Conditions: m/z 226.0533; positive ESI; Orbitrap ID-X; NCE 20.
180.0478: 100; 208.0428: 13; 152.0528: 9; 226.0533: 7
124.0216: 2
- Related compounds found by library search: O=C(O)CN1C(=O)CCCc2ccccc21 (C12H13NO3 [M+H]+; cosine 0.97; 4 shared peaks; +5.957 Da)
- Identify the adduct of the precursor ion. [M+H]+
- What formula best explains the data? C10H11NO3S
- Give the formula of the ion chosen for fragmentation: C10H12NO3S+
- Assign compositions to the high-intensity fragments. 208.0428 C10H10NO2S+, 180.0478 C9H10NOS+, 152.0528 C8H10NS+
- Output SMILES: O=C(O)CN1C(=O)CCCc2sccc21
